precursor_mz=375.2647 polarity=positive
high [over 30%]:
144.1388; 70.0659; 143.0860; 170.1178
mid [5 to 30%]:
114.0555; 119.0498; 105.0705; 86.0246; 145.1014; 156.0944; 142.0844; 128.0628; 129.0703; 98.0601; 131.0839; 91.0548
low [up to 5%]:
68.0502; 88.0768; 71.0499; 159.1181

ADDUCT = [M+H]+
FORMULA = C22H34N2O3
PRECURSOR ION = C22H35N2O3+
FRAGMENTS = 170.1178 C9H16NO2+; 156.0944 C12H12+; 145.1014 C11H13+; 144.1388 C8H18NO+; 143.0860 C11H11+; 114.0555 C5H8NO2+; 105.0705 C8H9+; 70.0659 C4H8N+
DIAGNOSTIC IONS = 70.0659 = pyrrolinium (proline/pyrrolidine immonium)
RDBE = 7
SMILES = Cc1ccccc1C1(CNC(=O)N2CCC(OCC(C)C)C2)CCOCC1
NAME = N-{[4-(2-methylphenyl)oxan-4-yl]methyl}-3-(2-methylpropoxy)pyrrolidine-1-carboxamide
INSTRUMENT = Bruker timsTOF Pro 2
COLLISION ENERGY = 40 eV
CCS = 195.4
